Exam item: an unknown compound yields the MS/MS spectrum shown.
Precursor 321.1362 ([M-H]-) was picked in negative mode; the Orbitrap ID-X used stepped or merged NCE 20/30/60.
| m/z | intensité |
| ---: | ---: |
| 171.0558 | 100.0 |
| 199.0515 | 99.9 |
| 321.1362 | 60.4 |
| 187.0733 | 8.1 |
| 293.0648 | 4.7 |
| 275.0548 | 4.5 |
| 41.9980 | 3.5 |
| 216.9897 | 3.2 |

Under [M-H]-, neutral M equals 321.1362 + 1.0073 = 322.1435 Da.
Accurate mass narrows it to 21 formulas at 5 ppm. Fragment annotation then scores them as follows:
C9H20FN8O2P +1.2 ppm, 91%
C12H24Cl2N6 -1.5 ppm, 89%
C18H18N4O2 +1.6 ppm, 91%
C15H19FN4O3 -2.0 ppm, 91%
C16H23N2O3P -3.6 ppm, 91%
Fragment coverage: C18H18N4O2 equals C15H19FN4O3. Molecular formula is C18H18N4O2 (+1.6 ppm, RDBE 12).
Peak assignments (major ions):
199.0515 C11H7N2O2-, loss of C7H10N2
171.0558 C10H7N2O-, loss of C8H10N2O
41.9980 CNO-, loss of C17H17N3O; cyanate
The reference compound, CN(Cc1ccccn1)C(=O)CCc1nc2ccccc2c(=O)[nH]1, has the formula C18H18N4O2.
